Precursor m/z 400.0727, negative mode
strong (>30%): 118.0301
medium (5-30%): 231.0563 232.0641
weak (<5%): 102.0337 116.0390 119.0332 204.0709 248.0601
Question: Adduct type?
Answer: [M+HCOO]-
Question: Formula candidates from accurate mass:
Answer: C16H13N5O3S (+1.7 ppm), C12H12F2N7O2P (-3.7 ppm), C9H7F6N9 (+4.6 ppm), C13H11F2N5O5 (+4.7 ppm), C12H13N5O8 (-5.4 ppm); 116 CHNOPSFCl formulas within 10 ppm
Question: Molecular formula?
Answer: C16H13N5O3S
Question: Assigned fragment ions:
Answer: 118.0301 C7H4NO-
Question: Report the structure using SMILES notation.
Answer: CS(=O)(=O)c1ccc(-n2nnnc2COc2cccc(C#N)c2)cc1
Question: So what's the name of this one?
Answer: 3-{[1-(4-methanesulfonylphenyl)-1H-1,2,3,4-tetrazol-5-yl]methoxy}benzonitrile
Question: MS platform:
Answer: Bruker timsTOF Pro 2
Question: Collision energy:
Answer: 60 eV
Question: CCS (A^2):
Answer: 183.8
